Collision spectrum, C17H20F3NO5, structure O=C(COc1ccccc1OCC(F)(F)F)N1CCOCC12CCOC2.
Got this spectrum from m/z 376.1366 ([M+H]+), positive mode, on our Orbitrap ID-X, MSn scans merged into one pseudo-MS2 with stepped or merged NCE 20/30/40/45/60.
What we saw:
strong (>30%): 71.0728 [C4H9N+] 99.0677 [C5H9NO+] 112.0756 [C6H10NO+] 113.0834 [C6H11NO+] 140.0705 [C7H10NO2+] 141.0783 [C7H11NO2+] 154.0861 [C8H12NO2+] 185.1046 [C9H15NO3+] 376.1360 [C17H21F3NO5+]
medium (5-30%): 42.0338 [C2H4N+] 43.0179 [C2H3O+] 55.0178 [C3H3O+] 56.0494 [C3H6N+] 69.0571 [C4H7N+] 70.0650 [C4H8N+] 82.0650 [C5H8N+] 83.0489 [C5H7O+] 98.0599 [C5H8NO+] 110.0600 [C6H8NO+] 128.0704 [C6H10NO2+]
